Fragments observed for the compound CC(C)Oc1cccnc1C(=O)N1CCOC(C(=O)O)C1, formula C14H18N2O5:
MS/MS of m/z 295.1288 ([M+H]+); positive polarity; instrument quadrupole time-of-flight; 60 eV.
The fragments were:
strong (>30%): 94.0291
medium (5-30%): 66.0339 86.0601
weak (<5%): 67.0175 122.0244 146.0598
Ion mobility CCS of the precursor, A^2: 162.8
